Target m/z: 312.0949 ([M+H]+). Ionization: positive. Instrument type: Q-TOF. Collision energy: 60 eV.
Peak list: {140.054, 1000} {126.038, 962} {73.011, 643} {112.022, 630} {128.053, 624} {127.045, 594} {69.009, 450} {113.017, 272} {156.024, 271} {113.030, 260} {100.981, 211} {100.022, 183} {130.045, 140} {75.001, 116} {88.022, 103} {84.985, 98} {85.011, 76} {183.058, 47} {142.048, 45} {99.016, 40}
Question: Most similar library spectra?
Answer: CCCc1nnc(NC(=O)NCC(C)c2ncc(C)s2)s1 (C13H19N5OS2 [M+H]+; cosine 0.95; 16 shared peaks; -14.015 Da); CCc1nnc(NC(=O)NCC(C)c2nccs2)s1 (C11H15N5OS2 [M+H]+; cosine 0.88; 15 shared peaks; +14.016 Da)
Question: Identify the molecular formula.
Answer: C12H17N5OS2
Question: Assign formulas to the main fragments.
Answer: 140.054 C7H10NS+, 128.053 C6H10NS+, 127.045 C6H9NS+, 126.038 C6H8NS+, 112.022 C5H6NS+
Question: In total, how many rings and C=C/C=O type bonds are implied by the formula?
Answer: 7
Question: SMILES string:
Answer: CCc1nnc(NC(=O)NCC(C)c2ncc(C)s2)s1
